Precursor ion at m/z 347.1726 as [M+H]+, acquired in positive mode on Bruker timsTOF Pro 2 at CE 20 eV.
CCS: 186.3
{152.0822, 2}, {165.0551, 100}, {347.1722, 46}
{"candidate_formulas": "C9H24ClFN8O3 (+2.7 ppm), C17H22N4O4 (+3.5 ppm), C15H19FN8O (-3.6 ppm); 54 CHNOPSFCl formulas within 10 ppm", "formula": "C17H22N4O4", "smiles": "COc1ccc(C(=O)N(C)CC2OCCC2c2ncn[nH]2)cc1OC"}
